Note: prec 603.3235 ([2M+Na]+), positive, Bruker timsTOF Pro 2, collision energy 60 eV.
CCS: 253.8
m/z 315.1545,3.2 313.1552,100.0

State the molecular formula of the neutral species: C13H26N2O3S.
